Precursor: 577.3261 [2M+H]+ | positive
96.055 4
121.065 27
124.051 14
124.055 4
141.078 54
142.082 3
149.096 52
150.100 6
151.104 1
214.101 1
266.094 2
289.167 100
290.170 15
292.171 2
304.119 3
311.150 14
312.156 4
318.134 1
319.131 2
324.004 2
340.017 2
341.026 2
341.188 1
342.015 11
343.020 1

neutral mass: 288.1586
formula: C15H20N4O2
smiles: CCOc1cccc(C(C)NC(=O)Cc2nc(C)n[nH]2)c1
instrument: Bruker timsTOF Pro 2
collision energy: 20/40/60 eV combined
ccs: 228.3
